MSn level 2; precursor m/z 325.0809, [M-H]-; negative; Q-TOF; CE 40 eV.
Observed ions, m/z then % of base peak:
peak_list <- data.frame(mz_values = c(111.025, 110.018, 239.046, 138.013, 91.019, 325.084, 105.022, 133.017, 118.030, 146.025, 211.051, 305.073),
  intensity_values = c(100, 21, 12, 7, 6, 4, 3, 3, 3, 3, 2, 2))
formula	C15H13F3N2O3
smiles	c1cc(CNC(=O)c2ccc(O)cc2F)nc(OCC(F)F)c1
